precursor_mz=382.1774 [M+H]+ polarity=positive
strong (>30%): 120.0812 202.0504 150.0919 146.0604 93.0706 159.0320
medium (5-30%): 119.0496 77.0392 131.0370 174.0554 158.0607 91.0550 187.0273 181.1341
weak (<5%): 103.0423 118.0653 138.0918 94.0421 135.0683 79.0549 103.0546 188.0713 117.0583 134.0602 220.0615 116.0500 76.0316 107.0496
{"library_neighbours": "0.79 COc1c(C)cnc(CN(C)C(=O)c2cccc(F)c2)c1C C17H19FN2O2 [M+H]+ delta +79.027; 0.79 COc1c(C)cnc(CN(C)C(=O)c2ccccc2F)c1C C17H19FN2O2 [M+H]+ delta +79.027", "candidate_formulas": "C20H28ClNO4 (-1.5 ppm), C21H29ClFNS (+2.1 ppm), C21H23N3O4 (+3.3 ppm), C17H29ClFNO5 (-4.5 ppm); 79 CHNOPSFCl formulas within 10 ppm", "formula": "C21H23N3O4", "groups": "amide; methoxy; benzene ring; pyridine", "smiles": "COc1ccc2c(O)c(C(=O)N(C)Cc3ncc(C)c(OC)c3C)cnc2c1", "name": "4-hydroxy-7-methoxy-N-[(4-methoxy-3,5-dimethylpyridin-2-yl)methyl]-N-methylquinoline-3-carboxamide", "instrument": "Bruker timsTOF Pro 2", "collision_energy": "60 eV"}
